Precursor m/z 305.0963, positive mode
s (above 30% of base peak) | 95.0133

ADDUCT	[M+H]+
CANDIDATE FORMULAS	C12H17FN2O4S (-0.9 ppm), C15H16N2O3S (+2.8 ppm), C13H18FO5P (+4.7 ppm), C9H16ClF3N4O2 (-7.8 ppm); 59 CHNOPSFCl formulas within 10 ppm
FORMULA	C15H16N2O3S
FRAGMENTS	95.0133 C5H3O2+
GROUPS	amide, furan, thiophene
SMILES	O=C(Nc1ccc(C(=O)NCC2CCC2)s1)c1ccco1
INSTRUMENT	Bruker timsTOF Pro 2
COLLISION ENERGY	60 eV
CCS	175.2
